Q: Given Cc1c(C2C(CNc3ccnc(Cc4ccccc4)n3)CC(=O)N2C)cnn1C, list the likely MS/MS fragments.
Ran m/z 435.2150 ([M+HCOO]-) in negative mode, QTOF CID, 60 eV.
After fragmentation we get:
m/e & rel. int. & label \\
116.050 & 15 & C8H6N- \\
116.056 & 9 &  \\
184.084 & 36 &  \\
184.089 & 100 & C11H10N3- \\
184.094 & 13 &  \\
224.119 & 6 & C14H14N3- \\
Collision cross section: 201.4
